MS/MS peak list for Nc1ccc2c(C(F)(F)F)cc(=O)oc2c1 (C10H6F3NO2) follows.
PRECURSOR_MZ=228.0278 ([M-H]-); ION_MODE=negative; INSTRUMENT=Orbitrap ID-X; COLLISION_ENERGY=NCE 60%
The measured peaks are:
112.0189	817
132.0250	869
140.0137	439
152.0312	368
160.0200	999
180.0262	265
188.0149	232
208.0210	354
